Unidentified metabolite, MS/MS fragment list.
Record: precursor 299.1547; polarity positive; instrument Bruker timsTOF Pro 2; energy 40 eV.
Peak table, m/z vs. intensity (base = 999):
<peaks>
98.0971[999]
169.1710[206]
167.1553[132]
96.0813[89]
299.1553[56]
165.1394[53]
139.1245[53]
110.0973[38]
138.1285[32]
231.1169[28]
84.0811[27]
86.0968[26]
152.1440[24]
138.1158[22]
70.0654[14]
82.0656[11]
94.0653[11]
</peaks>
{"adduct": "[M+H]+", "neutral_mass": "298.1463", "fragments": "169.1710 C10H21N2+, 167.1553 C10H19N2+, 165.1394 C10H17N2+, 139.1245 C8H15N2+, 138.1285 C9H16N+, 110.0973 C7H12N+, 98.0971 C6H12N+, 96.0813 C6H10N+", "formula": "C13H22N4O2S", "rdbe": "5", "smiles": "CCC1CN2CCCCC2CN1S(=O)(=O)c1ncc[nH]1", "name": "2-({3-ethyl-octahydro-1H-pyrido[1,2-a]pyrazin-2-yl}sulfonyl)-1H-imidazole"}
